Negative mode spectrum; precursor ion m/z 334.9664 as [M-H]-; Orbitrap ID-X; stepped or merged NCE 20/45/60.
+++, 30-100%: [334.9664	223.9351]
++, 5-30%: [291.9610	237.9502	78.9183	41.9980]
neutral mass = 335.9746
diagnostic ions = 78.9183 = bromide; 41.9980 = cyanate
formula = C13H9BrN2O4
rdbe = 10
groups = imide; benzene ring; aryl bromide
smiles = O=C1CCC(N2C(=O)c3ccc(Br)cc3C2=O)C(=O)N1
